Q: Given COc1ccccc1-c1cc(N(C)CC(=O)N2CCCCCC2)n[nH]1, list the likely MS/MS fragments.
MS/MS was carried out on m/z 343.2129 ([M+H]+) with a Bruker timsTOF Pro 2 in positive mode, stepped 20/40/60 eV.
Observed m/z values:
Intense, over 30%:
216.1137 [C12H14N3O+], 201.0903
Moderate, 5 to 30%:
343.2137 [C19H27N4O2+], 244.1087 [C13H14N3O2+], 173.0917
Faint, up to 5%:
200.0824 [C11H10N3O+], 158.0607 [C10H8NO+], 146.0606, 133.1017, 131.0500
CCS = 188.3
